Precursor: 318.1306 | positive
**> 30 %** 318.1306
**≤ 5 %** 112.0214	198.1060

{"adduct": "[M+H]+", "candidate_formulas": "C13H23N3O2S2 (+0.5 ppm), C13H20F5NS (-1.1 ppm), C13H18ClF2N5 (+4.6 ppm); 24 CHNOPSFCl formulas within 5 ppm", "formula": "C13H23N3O2S2", "smiles": "CCCCS(=O)(=O)N1CCC(c2nnc(CC)s2)CC1", "instrument": "Orbitrap ID-X", "collision_energy": "20% (normalized)"}
